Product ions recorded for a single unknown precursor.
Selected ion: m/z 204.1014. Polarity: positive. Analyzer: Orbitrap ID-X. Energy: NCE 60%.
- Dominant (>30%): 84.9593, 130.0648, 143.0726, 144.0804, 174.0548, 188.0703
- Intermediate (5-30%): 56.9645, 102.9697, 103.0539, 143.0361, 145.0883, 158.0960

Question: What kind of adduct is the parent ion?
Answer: [M+H]+
Question: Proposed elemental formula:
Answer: C12H13NO2
Question: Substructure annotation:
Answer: carboxylic acid; benzene ring; indole
Question: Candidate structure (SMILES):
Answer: CCc1cccc2c(CC(=O)O)c[nH]c12
